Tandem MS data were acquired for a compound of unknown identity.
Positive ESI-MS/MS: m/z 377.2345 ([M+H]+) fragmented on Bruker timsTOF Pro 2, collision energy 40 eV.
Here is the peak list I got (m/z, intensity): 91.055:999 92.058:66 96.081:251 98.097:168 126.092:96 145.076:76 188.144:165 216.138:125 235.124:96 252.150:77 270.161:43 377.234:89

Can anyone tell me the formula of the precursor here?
C23H29N4O+
Determine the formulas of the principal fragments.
252.150 C16H18N3+, 216.138 C14H18NO+, 188.144 C13H18N+, 145.076 C9H9N2+, 126.092 C7H12NO+, 98.097 C6H12N+, 96.081 C6H10N+, 91.055 C7H7+
Diagnostic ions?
91.055 = benzyl/tropylium
What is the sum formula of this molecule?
C23H28N4O
How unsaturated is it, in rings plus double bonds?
12
Proposed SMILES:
CC1(C(=O)NCCc2ccc3cn[nH]c3c2)CCN(Cc2ccccc2)CC1
